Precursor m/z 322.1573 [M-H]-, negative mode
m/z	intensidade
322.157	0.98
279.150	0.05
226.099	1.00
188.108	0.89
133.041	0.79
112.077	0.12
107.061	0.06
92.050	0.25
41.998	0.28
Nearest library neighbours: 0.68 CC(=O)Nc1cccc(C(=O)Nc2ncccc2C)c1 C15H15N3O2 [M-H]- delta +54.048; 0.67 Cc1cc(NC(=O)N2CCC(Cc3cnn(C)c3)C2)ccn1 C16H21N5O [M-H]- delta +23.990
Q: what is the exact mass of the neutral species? 323.1634
From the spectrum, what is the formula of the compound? C19H21N3O2
Fragment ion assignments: 226.099 C13H12N3O-; 188.108 C12H14NO-; 133.041 C7H5N2O-; 92.050 C6H6N-; 41.998 CNO-
Key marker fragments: 41.998 = cyanate
Structure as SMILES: Cc1ccnc(NC(=O)c2cccc(NC(=O)C3CCCC3)c2)c1
Instrument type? Orbitrap ID-X
Which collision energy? 45% (normalized)
